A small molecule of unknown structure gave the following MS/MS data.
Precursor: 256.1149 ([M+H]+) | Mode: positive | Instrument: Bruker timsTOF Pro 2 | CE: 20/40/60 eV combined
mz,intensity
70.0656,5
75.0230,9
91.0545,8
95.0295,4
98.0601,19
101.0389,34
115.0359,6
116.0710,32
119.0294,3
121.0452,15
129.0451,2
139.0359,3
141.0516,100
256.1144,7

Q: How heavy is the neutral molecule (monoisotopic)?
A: 255.1071
Q: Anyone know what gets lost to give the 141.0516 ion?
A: C5H9NO2
Q: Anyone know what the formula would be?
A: C13H15F2NO2
Q: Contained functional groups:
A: carboxylic acid, tertiary amine, benzene ring, pyrrolidine, aryl fluoride
Q: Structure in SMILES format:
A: CC(c1ccc(F)c(F)c1)N1CCC(C(=O)O)C1
